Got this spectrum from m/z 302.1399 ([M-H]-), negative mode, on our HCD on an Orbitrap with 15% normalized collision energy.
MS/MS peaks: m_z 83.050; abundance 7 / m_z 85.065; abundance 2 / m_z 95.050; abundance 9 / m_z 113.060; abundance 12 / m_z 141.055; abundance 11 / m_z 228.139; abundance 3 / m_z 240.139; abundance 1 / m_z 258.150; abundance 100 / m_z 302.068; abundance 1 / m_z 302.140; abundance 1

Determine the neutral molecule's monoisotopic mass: 303.1471
Precursor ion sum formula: C17H20NO4-
Major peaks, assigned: 258.150 C16H20NO2-, 141.055 C7H9O3-, 113.060 C6H9O2-, 95.050 C6H7O-, 83.050 C5H7O-
Which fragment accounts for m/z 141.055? C7H9O3-
Which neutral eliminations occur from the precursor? CO2 (carbon dioxide) to 258.150
Predicted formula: C17H21NO4
DBE: 8
Functional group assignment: carboxylic acid; amide; benzene ring
Annotated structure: O=C(O)C1c2ccccc2CCN1C(=O)CCC1CCCO1
